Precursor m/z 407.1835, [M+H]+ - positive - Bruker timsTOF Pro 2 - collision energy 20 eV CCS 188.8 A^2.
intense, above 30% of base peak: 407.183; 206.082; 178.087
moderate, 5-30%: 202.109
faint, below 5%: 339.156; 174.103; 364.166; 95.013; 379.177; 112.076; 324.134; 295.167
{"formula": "C21H22N6O3", "smiles": "O=C(Nc1cccc(-c2nnnn2C2CC2)c1)C1CCN(C(=O)c2ccco2)CC1"}
